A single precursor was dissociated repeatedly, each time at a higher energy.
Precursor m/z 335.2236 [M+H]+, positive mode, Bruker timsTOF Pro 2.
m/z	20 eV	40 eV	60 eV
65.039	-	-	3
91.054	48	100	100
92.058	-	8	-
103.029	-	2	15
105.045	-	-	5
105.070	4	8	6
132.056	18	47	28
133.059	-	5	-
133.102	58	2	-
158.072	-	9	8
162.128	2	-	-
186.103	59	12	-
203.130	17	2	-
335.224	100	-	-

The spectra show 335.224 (C21H27N4+) as the strongest signal at low energy, with 91.054 (C7H7+) taking its place at high energy.
1. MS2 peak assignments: 203.130 C11H15N4+; 186.103 C11H12N3+; 133.102 C10H13+; 132.056 C7H6N3+; 103.029 C6H3N2+; 91.054 C7H7+
2. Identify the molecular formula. C21H26N4
3. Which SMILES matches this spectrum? CC(NC1CCN(c2ccc(C#N)cn2)CC1)C(C)c1ccccc1
